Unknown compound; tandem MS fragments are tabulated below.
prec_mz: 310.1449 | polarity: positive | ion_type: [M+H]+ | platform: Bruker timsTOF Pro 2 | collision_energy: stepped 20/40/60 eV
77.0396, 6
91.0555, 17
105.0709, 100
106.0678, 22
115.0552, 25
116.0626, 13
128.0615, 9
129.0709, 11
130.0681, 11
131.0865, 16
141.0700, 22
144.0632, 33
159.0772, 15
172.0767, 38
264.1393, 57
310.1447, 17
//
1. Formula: C19H19NO3
2. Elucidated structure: O=C(O)Cc1cccc(NC(=O)C2CC2c2ccccc2C)c1
3. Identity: rac-2-{3-[(1R,2R)-2-(2-methylphenyl)cyclopropaneamido]phenyl}acetic acid
